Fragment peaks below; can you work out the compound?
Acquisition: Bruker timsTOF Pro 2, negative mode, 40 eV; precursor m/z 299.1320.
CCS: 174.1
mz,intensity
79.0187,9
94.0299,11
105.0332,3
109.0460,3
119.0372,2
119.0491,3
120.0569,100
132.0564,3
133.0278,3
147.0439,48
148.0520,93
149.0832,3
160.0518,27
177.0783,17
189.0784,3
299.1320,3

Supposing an [M-H]- ion, M works out to 299.1320 + 1.0073 = 300.1393 Da.
Note: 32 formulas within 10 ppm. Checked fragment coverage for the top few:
C8H19ClF2N8 +1.2 ppm, 40%
C13H18F2N4O2 -1.7 ppm, 97%
C16H17FN4O +2.1 ppm, 97%
C11H20N6O2S +8.1 ppm, 96%
C13H21FN4OS -9.1 ppm, 97%
Fragment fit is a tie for C16H17FN4O and C13H18F2N4O2. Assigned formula C16H17FN4O (+2.1 ppm, RDBE 10).
Explained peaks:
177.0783 C8H9N4O-, loss of C8H7F
160.0518 C8H6N3O-, loss of C8H10FN
148.0520 C7H6N3O-, loss of C9H10FN
147.0439 C7H5N3O-, loss of C9H11FN
133.0278 C6H3N3O-, loss of C10H13FN
132.0564 C7H6N3-, loss of C9H10FNO
120.0569 C6H6N3-, loss of C10H10FNO
Pretty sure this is Cc1ccc(F)cc1CNCCc1nnc(-c2ccco2)[nH]1 - formula checks out as C16H17FN4O.
